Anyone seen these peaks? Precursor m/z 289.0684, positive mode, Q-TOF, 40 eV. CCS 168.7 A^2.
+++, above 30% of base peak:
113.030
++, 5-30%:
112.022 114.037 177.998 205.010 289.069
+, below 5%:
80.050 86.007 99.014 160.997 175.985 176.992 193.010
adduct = [M+H]+
formula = C11H16N2O3S2
smiles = c1(S(=O)(=O)N2CC3(CCOC3)C2)cnc(CC)s1
